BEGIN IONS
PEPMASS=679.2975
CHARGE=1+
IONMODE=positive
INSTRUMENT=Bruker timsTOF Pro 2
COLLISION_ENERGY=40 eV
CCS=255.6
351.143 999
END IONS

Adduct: [2M+Na]+
Formula: C17H20N4O3
Precursor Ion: C34H40N8NaO6+
Fragments: 351.143 C17H20N4NaO3+
